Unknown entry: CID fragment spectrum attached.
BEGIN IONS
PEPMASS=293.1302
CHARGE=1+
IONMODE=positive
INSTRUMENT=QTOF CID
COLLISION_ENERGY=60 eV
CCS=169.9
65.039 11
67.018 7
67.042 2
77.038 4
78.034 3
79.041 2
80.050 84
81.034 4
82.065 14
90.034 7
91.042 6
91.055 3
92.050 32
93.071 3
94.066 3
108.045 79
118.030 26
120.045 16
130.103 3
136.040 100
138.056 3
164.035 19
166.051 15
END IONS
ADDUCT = [M+H]+
NEUTRAL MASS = 292.1223
PRECURSOR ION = C15H18FN2O3+
FRAGMENTS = 166.051 C8H8NO3+, 164.035 C8H6NO3+, 92.050 C6H6N+, 82.065 C5H8N+, 80.050 C5H6N+
FORMULA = C15H17FN2O3
RDBE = 8
GROUPS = carboxylic acid, amide, pyridine, pyrrolidine
SMILES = Cc1ncc(C(=O)O)cc1C(=O)N1CC2CCC2(CF)C1
NAME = rac-5-[(1R,5R)-1-(fluoromethyl)-3-azabicyclo[3.2.0]heptane-3-carbonyl]-6-methylpyridine-3-carboxylic acid
